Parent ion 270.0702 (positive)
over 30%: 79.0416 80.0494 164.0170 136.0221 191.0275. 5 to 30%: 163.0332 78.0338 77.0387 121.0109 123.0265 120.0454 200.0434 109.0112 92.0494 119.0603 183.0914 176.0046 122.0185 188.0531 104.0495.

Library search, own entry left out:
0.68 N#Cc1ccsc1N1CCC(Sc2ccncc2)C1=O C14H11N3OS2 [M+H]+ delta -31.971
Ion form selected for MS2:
[M+H]+
From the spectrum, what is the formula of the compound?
C14H11N3OS
Assign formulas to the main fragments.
191.0275 C9H7N2OS+, 163.0332 C8H7N2S+, 136.0221 C7H6NS+, 80.0494 C5H6N+, 79.0416 C5H5N+
Any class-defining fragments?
77.0387 = phenyl
What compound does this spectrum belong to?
N-(6-methyl-1,3-benzothiazol-2-yl)pyridine-4-carboxamide
Enter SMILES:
Cc1ccc2nc(NC(=O)c3ccncc3)sc2c1
MS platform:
Bruker timsTOF Pro 2
Collision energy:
60 eV
Collision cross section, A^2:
164.8
